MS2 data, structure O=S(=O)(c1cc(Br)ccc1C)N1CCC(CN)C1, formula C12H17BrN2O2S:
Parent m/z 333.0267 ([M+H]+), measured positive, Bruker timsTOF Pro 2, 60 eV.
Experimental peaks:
strong (>30%) | 89.0391 / 90.0466 / 168.9655
medium (5-30%) | 82.0655 / 83.0737
CCS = 169.8
